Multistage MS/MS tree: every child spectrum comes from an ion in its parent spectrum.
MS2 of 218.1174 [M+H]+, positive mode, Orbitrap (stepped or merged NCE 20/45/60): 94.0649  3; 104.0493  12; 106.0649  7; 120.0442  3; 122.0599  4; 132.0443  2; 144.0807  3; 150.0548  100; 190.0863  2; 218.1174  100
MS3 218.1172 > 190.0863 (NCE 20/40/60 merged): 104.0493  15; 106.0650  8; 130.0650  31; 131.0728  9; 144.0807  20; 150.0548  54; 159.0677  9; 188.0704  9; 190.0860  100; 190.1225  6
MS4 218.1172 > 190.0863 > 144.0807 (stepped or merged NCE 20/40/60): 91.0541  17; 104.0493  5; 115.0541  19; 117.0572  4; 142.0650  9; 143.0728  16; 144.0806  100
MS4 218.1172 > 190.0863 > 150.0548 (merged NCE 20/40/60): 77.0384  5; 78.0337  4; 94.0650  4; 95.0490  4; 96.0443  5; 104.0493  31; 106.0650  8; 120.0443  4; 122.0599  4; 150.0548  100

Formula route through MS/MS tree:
C13H16NO2+ -(C2H4)-> C11H12NO2+ -(CH2O2)-> C10H10N+
C13H16NO2+ -(C2H4)-> C11H12NO2+ -(C3H4)-> C8H8NO2+
FORMULA	C13H15NO2
SMILES	O=C(O)C1(c2cccnc2)CC2(CCC2)C1
